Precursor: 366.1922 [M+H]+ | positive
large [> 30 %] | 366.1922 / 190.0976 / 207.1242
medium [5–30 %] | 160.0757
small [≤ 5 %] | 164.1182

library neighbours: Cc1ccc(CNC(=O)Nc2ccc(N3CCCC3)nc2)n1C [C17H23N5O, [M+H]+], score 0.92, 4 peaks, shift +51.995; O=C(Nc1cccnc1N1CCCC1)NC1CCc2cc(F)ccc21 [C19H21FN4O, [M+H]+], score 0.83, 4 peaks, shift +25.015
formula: C20H23N5O2
fragments: 207.1242 C10H15N4O+; 190.0976 C10H12N3O+; 164.1182 C9H14N3+; 160.0757 C10H10NO+
name: 3-(5-oxo-1-phenylpyrrolidin-3-yl)-1-[6-(pyrrolidin-1-yl)pyridin-3-yl]urea
smiles: O=C(Nc1ccc(N2CCCC2)nc1)NC1CC(=O)N(c2ccccc2)C1
instrument: Orbitrap ID-X
collision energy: NCE 20%
